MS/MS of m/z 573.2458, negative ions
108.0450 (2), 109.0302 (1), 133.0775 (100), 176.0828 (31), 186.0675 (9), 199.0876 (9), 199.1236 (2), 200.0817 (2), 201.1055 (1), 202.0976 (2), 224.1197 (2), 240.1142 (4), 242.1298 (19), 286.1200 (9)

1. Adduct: [2M-H]-
2. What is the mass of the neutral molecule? 287.1270
3. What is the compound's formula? C15H17N3O3
4. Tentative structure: Cc1nc(C2CC2)ncc1C(=O)NC1CC2(C(=O)O)CC12
5. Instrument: Bruker timsTOF Pro 2
6. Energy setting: 60 eV
7. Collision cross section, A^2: 243.9
